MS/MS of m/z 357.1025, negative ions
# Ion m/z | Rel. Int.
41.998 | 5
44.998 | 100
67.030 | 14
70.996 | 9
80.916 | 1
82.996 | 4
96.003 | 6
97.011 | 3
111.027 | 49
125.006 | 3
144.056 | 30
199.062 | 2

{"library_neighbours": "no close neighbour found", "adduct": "[M+HCOO]-", "neutral_mass": "312.1045", "formula": "C16H16N4OS", "fragments": "144.056 C8H6N3-, 111.027 C6H7S-, 96.003 C5H4S-, 67.030 C3H3N2-, 41.998 CNO-", "diagnostic_ions": "41.998 = cyanate", "groups": "amide, pyridine, thiophene, imidazole", "smiles": "Cc1cc(C(=O)NCc2ccc(-n3ccnc3)nc2)sc1C", "instrument": "Orbitrap ID-X", "collision_energy": "NCE 60"}
